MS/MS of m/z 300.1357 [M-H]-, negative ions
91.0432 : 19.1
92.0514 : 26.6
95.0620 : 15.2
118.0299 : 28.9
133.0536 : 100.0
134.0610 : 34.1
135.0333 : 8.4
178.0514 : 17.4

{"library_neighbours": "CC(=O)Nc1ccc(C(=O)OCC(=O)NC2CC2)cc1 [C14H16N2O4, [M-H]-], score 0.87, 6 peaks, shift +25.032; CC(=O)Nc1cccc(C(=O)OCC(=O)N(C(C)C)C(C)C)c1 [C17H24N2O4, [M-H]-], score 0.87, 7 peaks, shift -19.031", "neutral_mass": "301.1426", "formula": "C16H19N3O3", "precursor_ion": "C16H18N3O3-", "fragments": "134.0610 C8H8NO-, 133.0536 C8H7NO-, 118.0299 C7H4NO-", "smiles": "CC(=O)Nc1ccc(C(=O)OCCn2nc(C)cc2C)cc1", "instrument": "Bruker timsTOF Pro 2", "collision_energy": "40 eV", "ccs": "181.1"}
